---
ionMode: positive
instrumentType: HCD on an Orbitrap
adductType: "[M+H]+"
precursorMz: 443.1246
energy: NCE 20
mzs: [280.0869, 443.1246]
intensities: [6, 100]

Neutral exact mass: 442.1174
Possible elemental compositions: C20H21F3N2O4S (-0.2 ppm), C10H17ClF6N10O (-1.4 ppm), C20H25Cl2FN4S (+2.8 ppm), C12H21Cl2FN10O3 (+3.2 ppm); 161 CHNOPSFCl formulas within 5 ppm
MolecularFormula: C20H21F3N2O4S
Precursor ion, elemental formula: C20H22F3N2O4S+
Major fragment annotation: 280.0869 C13H16N2O3S+
Predicted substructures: lactam; sulfonamide; benzene ring; trifluoromethyl
Top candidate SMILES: CCOc1ccc(N2CC(CNS(=O)(=O)c3ccccc3C(F)(F)F)CC2=O)cc1
